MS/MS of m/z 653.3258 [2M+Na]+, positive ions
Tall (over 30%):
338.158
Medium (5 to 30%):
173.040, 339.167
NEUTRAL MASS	315.1695
FORMULA	C16H21N5O2
PRECURSOR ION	C32H42N10NaO4+
RDBE	9
INSTRUMENT	Bruker timsTOF Pro 2
COLLISION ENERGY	stepped 20/40/60 eV
CCS	236.2
